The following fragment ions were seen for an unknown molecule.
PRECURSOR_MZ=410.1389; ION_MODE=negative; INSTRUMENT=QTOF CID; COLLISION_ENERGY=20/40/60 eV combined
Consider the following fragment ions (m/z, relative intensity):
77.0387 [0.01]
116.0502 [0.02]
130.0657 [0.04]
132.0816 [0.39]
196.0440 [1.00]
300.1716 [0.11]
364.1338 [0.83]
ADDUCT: [M+HCOO]-
FORMULA: C17H23N3O4S
NAME: 1,1-dioxo-N-[1-(2-oxopyrrolidin-1-yl)propan-2-yl]-2,3,4,5-tetrahydro-1lambda6,4-benzothiazepine-4-carboxamide
SMILES: CC(CN1CCCC1=O)NC(=O)N1CCS(=O)(=O)c2ccccc2C1
